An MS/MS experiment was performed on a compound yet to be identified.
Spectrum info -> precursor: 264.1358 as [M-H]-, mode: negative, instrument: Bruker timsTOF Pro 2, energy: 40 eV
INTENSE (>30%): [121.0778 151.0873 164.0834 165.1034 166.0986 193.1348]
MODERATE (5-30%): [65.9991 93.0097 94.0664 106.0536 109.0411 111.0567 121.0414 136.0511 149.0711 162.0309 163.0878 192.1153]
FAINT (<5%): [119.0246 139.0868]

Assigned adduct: [M-H]-. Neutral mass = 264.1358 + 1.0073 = 265.1431 Da.
My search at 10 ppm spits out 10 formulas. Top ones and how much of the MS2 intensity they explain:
C13H19N3O3 +1.6 ppm, 100%
C11H24NO4P -4.6 ppm, 80%
C12H24ClNO3 -5.3 ppm, 67%
C7H20N7O2P +5.5 ppm, 94%
C11H16FN7 -7.7 ppm, 88%
C13H19N3O3 explains the most fragment signal, so it is taken as the formula (+1.6 ppm, 6 rings plus double bonds).
Fragment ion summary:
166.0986 C8H12N3O-, loss of C5H6O2
165.1034 C9H13N2O-, loss of C4H5NO2
164.0834 C8H10N3O-, loss of C5H8O2
151.0873 C8H11N2O-, loss of C5H7NO2
121.0778 C7H9N2-, loss of C6H9NO3
Product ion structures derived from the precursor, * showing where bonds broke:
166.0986 *C(C)N(CC)C(=O)c1cnn(*)c1
151.0873 *C(=O)c1cnn(CC2CC2)c1
121.0778 *c1cnn(CC2CC2)c1
The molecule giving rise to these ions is CCN(C(=O)c1cnn(CC2CC2)c1)C(C)C(=O)O (C13H19N3O3).
